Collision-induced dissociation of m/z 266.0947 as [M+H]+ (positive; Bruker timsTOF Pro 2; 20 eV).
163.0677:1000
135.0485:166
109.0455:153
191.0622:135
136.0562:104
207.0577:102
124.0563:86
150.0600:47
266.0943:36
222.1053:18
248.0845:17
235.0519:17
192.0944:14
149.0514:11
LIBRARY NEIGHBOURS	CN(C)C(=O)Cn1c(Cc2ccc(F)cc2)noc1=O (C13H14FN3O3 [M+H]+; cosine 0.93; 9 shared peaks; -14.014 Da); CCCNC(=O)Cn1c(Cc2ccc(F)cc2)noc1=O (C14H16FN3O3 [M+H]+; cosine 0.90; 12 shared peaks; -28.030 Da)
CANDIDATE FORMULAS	C12H15N3O2S (-4.1 ppm), C6H14F3N3O5 (-4.3 ppm), C12H12FN3O3 (+4.4 ppm), C7H13ClFN7O (+7.6 ppm), C9H16FN3O3S (-8.4 ppm); 23 CHNOPSFCl formulas within 10 ppm
FORMULA	C12H12FN3O3
DIAGNOSTIC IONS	109.0455 = fluorobenzyl
SMILES	CNC(=O)Cn1c(Cc2ccc(F)cc2)noc1=O
NAME	2-{3-[(4-fluorophenyl)methyl]-5-oxo-4,5-dihydro-1,2,4-oxadiazol-4-yl}-N-methylacetamide
